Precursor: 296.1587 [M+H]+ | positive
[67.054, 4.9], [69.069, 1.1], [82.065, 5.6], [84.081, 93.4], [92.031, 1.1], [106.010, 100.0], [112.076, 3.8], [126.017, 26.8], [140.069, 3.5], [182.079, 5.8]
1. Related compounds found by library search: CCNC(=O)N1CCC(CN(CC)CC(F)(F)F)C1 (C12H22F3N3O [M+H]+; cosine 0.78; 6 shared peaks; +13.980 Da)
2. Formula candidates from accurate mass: C14H24ClF2NO (-0.1 ppm), C13H24F2NO2P (+0.5 ppm), C12H20F3N3O2 (+2.2 ppm), C17H23ClFN (+3.8 ppm), C12H26ClN3OS (+9.9 ppm); 17 CHNOPSFCl formulas within 10 ppm
3. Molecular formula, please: C12H20F3N3O2
4. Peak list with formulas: 182.079 C7H11F3NO+; 140.069 C7H10NO2+; 126.017 C3H3F3NO+; 112.076 C6H10NO+; 106.010 C3H2F2NO+; 84.081 C5H10N+; 82.065 C5H8N+; 67.054 C5H7+
5. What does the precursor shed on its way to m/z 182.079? C5H10N2O
6. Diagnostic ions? 84.081 = tetrahydropyridinium (piperidine type)
7. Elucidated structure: CC(C)NC(=O)N1CCCC(C(=O)NCC(F)(F)F)C1
8. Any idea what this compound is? N1-(propan-2-yl)-N3-(2,2,2-trifluoroethyl)piperidine-1,3-dicarboxamide
9. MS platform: Bruker timsTOF Pro 2
10. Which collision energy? 60 eV
11. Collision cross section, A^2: 162.7
